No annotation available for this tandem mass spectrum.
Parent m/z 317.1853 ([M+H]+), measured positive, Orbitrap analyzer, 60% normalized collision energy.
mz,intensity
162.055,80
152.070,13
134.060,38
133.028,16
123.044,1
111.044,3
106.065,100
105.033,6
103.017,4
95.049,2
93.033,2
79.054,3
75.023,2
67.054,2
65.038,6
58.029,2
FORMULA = C18H24N2O3
SMILES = CNC(=O)c1cccc(C(=O)N2CCC(C3CCOCC3)C2)c1
